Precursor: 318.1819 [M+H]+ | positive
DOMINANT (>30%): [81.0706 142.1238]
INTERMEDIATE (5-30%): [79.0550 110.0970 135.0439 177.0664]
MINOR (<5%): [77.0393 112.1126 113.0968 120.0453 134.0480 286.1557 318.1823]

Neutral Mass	317.1739
Candidate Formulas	C10H23N9OS (0.0 ppm), C17H23N3O3 (+2.2 ppm), C17H23F4N (-6.4 ppm); 22 CHNOPSFCl formulas within 10 ppm
Formula	C17H23N3O3
Name	(1R,2R)-2-methoxy-N-{[5-(2-methoxyphenyl)-1,3,4-oxadiazol-2-yl]methyl}cyclohexan-1-amine
Smiles	COc1ccccc1-c1nnc(CNC2CCCCC2OC)o1
Instrument	Bruker timsTOF Pro 2
Collision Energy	20/40/60 eV combined
Ccs	178.9
